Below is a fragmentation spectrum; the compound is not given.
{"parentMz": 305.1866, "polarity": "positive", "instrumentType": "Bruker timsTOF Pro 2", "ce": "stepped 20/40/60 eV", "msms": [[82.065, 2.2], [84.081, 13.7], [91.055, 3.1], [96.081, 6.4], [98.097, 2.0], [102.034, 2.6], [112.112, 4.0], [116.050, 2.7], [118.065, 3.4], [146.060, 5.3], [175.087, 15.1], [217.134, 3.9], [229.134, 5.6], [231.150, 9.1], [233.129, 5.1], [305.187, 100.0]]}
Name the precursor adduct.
[M+H]+
What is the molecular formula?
C17H24N2O3
Proposed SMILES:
COCC1CN(CCOc2cccc(C#N)c2)CC(C)(C)O1
